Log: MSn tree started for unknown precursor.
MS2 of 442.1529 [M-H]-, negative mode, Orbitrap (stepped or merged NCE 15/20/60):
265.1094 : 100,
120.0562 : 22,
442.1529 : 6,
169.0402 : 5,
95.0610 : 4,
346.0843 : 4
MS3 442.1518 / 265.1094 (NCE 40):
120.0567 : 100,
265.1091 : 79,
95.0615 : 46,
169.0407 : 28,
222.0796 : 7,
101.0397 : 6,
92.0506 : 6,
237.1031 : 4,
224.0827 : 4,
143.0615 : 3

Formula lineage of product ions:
C24H20N5O4-, minus C9H7NO3 gives C15H13N4O-
Anyone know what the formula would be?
C24H21N5O4
Translate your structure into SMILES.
C1Oc2ccc(NC(=O)Cn3c(-n4nc(C)cc4C)nc(-c4ccccc4)cc3=O)cc2O1
